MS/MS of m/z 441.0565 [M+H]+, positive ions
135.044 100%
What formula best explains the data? C20H17BrN4O3. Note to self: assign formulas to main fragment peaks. 135.044 C8H7O2+. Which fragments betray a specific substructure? 135.044 = methylenedioxybenzyl or methoxybenzoyl. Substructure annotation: amide; methoxy; benzene ring; aryl bromide. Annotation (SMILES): COc1ccc(C(=O)Nc2nccnc2C(=O)NCc2ccc(Br)cc2)cc1. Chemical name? N-[(4-BROMOPHENYL)METHYL]-3-(4-METHOXYBENZAMIDO)PYRAZINE-2-CARBOXAMIDE. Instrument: Orbitrap ID-X. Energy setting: 20% (normalized).
